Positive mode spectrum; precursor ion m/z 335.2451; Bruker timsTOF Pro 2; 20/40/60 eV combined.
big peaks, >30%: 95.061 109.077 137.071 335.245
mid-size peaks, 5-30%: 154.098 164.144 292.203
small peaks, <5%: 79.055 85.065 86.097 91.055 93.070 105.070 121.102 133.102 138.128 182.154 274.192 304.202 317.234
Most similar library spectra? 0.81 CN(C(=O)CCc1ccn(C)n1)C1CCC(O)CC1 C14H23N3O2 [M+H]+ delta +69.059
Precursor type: [M+H]+
What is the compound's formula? C18H30N4O2
Anyone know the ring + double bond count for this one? 6
Annotated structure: CC(C)C1N(C)CC12CC(O)C(NC(=O)CCc1ccn(C)n1)C2
